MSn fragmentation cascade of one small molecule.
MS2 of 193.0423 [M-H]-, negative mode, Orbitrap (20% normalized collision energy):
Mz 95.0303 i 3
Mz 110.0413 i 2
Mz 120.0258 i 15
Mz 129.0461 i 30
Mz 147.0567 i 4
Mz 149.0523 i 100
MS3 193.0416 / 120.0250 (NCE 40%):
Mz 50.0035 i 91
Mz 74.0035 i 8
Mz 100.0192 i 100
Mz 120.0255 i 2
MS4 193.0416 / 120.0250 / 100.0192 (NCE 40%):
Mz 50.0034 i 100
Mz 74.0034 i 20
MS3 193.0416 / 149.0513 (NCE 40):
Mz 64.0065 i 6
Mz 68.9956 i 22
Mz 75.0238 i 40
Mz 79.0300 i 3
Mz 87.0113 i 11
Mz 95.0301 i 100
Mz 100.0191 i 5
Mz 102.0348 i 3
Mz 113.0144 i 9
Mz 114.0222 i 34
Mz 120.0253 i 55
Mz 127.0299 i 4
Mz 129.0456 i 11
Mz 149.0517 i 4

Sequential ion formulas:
C9H6FN2O2-, minus C2H3NO2 gives C7H3FN-, minus FH gives C7H2N-
C9H6FN2O2-, minus CO2 gives C8H6FN2-
FORMULA: C9H7FN2O2
NAME: 6-fluoro-1-methyl-1H-indazole-7-carboxylic acid
SMILES: Cn1ncc2ccc(F)c(C(=O)O)c21
